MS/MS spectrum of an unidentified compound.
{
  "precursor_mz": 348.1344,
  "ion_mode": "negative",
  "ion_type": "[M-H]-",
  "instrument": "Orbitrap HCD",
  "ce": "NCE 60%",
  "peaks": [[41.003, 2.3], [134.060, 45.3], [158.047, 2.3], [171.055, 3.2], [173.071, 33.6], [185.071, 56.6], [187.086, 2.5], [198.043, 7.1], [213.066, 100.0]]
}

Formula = C20H19N3O3
Smiles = O=C(COc1nc(CC)nc2ccccc12)Nc1cccc(C(C)=O)c1
